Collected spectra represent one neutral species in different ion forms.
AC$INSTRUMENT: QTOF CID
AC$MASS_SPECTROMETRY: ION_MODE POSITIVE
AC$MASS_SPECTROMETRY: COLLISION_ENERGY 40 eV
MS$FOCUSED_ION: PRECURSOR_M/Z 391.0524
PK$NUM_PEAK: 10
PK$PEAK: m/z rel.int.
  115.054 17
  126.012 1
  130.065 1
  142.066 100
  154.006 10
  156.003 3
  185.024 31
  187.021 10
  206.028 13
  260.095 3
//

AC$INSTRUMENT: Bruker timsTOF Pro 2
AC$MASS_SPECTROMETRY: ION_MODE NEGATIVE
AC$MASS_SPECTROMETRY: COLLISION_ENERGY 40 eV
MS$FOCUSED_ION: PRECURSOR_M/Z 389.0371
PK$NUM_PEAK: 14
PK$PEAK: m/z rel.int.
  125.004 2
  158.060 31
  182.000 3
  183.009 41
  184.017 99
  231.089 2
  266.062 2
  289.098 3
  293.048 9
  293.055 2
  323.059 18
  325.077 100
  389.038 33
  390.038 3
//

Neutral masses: 390.0451 from 391.0524 as [M+H]+, 390.0444 from 389.0371 as [M-H]-.
Top-ranked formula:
C18H15ClN2O4S
What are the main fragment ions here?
from the [M+H]+ precursor, 206.028 C10H8NO2S+, 154.006 C7H5ClNO+, 142.066 C10H8N+
Annotation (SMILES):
O=S(=O)(Nc1ccc(Cl)c(C(=O)OC)c1)c1cccc2cc(C)cnc12
